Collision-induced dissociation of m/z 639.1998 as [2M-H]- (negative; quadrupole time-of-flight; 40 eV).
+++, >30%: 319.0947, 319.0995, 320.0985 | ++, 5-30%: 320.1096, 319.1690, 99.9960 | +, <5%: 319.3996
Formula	C15H17ClN4O2
Precursor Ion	C30H33Cl2N8O4-
Fragments	99.9960 C4H3ClN-
Name	4-chloro-N-{[6-(morpholin-4-yl)pyridin-3-yl]methyl}-1H-pyrrole-2-carboxamide
Smiles	O=C(NCc1ccc(N2CCOCC2)nc1)c1cc(Cl)c[nH]1
